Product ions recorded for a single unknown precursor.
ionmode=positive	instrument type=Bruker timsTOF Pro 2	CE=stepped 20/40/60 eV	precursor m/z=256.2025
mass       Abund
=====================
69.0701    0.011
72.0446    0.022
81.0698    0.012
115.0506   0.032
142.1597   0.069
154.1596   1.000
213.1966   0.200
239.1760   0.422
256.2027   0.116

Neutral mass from [M+H]+: 256.2025 - 1.0073 = 255.1952 Da.
The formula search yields C13H25N3O2 as the only fit within 10 ppm (error +2.1 ppm; RDBE 3).
Diagnostic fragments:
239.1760 C13H23N2O2+, loss of ammonia (H3N)
213.1966 C12H25N2O+, loss of isocyanic acid (CHNO)
154.1596 C10H20N+, loss of C3H6N2O2
142.1597 C9H20N+, loss of C4H6N2O2
115.0506 C4H7N2O2+, loss of C9H19N
Which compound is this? [3-(4-propylazepan-1-yl)propanoyl]urea, C13H25N3O2, SMILES CCCC1CCCN(CCC(=O)NC(N)=O)CC1.
